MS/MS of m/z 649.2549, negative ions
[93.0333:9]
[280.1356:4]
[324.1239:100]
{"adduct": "[2M-H]-", "formula": "C19H19NO4", "fragments": "324.1239 C19H18NO4-, 280.1356 C18H18NO2-, 93.0333 C6H5O-", "groups": "carboxylic acid; amide; benzene ring; piperidine", "smiles": "O=C(O)c1cccc(C(=O)N2CCC(Oc3ccccc3)CC2)c1", "instrument": "Bruker timsTOF Pro 2", "collision_energy": "40 eV", "ccs": "262.4"}
